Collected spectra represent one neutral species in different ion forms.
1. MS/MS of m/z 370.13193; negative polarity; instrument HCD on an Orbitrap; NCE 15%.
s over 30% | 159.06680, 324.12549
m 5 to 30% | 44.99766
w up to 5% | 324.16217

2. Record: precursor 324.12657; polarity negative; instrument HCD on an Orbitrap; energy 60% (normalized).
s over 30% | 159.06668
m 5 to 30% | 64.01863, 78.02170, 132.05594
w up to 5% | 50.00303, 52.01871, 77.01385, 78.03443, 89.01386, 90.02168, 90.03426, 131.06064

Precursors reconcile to 325.1337 from 370.13193 as [M+HCOO]-; 325.1338 from 324.12657 as [M-H]-.
{"formula": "C17H16FN5O", "smiles": "O=C(NCCc1ccc(F)cc1)c1ccc2nnc(C3CC3)n2n1"}
